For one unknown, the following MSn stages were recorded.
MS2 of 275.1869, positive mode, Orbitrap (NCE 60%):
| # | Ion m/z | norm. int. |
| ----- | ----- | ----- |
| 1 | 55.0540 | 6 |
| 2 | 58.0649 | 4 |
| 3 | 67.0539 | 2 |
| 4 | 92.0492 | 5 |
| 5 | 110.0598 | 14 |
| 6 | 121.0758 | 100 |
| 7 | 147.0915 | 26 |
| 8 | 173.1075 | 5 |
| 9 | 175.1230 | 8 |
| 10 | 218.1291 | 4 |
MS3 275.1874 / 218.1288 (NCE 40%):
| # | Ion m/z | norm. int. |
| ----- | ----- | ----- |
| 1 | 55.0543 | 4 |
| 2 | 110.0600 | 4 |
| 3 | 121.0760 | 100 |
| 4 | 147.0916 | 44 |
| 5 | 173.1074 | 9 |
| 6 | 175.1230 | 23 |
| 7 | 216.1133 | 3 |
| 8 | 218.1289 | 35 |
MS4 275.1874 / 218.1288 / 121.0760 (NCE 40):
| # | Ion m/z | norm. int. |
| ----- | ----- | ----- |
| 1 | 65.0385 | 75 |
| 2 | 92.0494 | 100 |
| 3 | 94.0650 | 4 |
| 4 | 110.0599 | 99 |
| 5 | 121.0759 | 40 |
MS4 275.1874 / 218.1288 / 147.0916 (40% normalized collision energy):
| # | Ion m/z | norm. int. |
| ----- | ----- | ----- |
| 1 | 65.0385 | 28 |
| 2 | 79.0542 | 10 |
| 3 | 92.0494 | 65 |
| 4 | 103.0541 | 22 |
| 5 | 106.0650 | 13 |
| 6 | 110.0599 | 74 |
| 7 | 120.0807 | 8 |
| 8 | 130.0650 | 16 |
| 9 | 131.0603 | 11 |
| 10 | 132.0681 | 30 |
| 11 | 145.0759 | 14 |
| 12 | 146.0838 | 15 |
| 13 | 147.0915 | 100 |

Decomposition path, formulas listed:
C15H23N4O+, minus C3H7N gives C12H16N3O+, minus C5H7NO gives C7H9N2+
C15H23N4O+, minus C3H7N gives C12H16N3O+, minus C3H5NO gives C9H11N2+
Adduct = [M+H]+
Formula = C15H22N4O
Smiles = Cc1cccc(N2CCC(NC(=O)NC3CC3)CC2)n1
